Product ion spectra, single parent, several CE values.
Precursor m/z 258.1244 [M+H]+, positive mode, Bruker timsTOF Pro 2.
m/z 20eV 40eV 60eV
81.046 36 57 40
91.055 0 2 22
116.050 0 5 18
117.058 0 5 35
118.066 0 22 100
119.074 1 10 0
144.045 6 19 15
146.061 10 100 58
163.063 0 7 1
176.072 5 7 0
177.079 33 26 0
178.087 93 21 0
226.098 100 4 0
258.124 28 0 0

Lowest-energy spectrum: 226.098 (C13H12N3O+) on top. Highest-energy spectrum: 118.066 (C8H8N+) on top.
fragments	226.098 C13H12N3O+; 178.087 C10H12NO2+; 177.079 C10H11NO2+; 146.061 C9H8NO+; 144.045 C9H6NO+; 119.074 C8H9N+; 118.066 C8H8N+; 117.058 C8H7N+
formula	C14H15N3O2
smiles	COC(=O)c1ccc2c(c1)CCN2Cc1cc[nH]n1
